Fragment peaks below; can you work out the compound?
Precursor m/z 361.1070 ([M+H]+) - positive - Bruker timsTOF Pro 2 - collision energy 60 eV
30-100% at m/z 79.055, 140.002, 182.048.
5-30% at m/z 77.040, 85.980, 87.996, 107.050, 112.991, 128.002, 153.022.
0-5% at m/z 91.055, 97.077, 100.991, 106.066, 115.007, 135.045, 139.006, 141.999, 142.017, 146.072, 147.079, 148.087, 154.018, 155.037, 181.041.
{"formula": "C17H17ClN4O3", "groups": "carboxylic acid, amide, aniline nitrogen, benzene ring, pyrrolidine, pyrimidine, aryl chloride", "smiles": "O=C(NC(C(=O)O)c1ccccc1)c1nc(N2CCCC2)ncc1Cl", "name": "2-{[5-chloro-2-(pyrrolidin-1-yl)pyrimidin-4-yl]formamido}-2-phenylacetic acid"}
